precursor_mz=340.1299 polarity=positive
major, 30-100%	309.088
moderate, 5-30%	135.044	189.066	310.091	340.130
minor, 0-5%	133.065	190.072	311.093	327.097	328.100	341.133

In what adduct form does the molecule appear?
[M+H]+
Molecular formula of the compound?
C18H17N3O4
Assign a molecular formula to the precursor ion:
C18H18N3O4+
Major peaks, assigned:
309.088 C17H13N2O4+, 189.066 C10H9N2O2+, 135.044 C8H7O2+
Annotated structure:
CNC(=O)c1cccc(OCc2nnc(-c3ccc(OC)cc3)o2)c1
Instrument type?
Bruker timsTOF Pro 2
Energy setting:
20 eV
CCS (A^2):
180.9
